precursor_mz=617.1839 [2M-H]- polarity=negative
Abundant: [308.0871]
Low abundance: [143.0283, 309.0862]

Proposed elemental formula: C14H16FN3O2S. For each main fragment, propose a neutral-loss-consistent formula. 308.0871 C14H15FN3O2S-. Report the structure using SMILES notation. COCc1csc(NC(=O)NCCc2ccccc2F)n1. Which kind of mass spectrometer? Bruker timsTOF Pro 2. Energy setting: 20 eV. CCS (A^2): 230.7.
